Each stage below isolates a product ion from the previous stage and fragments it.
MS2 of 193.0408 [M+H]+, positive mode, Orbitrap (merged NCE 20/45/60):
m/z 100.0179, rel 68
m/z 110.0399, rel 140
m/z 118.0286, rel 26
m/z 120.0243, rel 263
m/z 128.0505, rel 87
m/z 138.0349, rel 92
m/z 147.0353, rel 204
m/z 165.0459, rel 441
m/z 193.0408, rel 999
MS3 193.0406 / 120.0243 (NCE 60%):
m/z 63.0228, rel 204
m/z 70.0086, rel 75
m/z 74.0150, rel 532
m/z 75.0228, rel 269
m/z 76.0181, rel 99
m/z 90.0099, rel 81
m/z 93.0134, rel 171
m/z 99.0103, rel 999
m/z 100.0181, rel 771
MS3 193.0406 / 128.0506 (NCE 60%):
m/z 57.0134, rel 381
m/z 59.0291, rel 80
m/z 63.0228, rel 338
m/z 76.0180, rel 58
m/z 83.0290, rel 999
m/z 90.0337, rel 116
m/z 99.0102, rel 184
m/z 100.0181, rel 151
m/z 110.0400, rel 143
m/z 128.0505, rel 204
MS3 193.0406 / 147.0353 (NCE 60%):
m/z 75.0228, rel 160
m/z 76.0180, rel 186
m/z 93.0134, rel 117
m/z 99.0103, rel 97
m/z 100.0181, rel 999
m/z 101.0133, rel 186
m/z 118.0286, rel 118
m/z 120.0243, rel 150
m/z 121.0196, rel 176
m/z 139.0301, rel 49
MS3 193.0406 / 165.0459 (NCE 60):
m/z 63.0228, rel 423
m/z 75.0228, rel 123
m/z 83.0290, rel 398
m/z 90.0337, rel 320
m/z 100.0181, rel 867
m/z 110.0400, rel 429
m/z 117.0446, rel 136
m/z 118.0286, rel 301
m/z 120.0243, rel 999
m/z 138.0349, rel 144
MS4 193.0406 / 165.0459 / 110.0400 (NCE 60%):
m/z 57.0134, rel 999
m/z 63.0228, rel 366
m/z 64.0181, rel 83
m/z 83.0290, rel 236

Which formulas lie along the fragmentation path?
C9H6FN2O2+, minus CH2O2 gives C8H4FN2+
C9H6FN2O2+, minus CO gives C8H6FN2O+, minus C2HNO gives C6H5FN+
1. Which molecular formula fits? C9H5FN2O2
2. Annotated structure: O=C(O)c1ccnc2cc(F)cnc12
